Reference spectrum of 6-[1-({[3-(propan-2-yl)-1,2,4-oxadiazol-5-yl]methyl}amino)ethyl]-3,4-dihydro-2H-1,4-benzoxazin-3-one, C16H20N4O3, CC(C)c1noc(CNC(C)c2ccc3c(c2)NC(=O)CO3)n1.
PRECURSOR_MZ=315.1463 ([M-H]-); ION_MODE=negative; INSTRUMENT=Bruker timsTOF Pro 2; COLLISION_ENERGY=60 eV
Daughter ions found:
{"Mz": [187.0516,174.0563,161.0716,159.0563,148.0766,146.0610,145.0426,144.0455,133.0536,131.0375,119.0497],
 "i": [3,100,3,3,10,56,5,21,3,4,5],
 "label": ["C10H7N2O2-","C10H8NO2-","C9H9N2O-","C9H7N2O-","C9H10NO-","C9H8NO-","C8H5N2O-","C9H6NO-","","","C8H7O-"]}
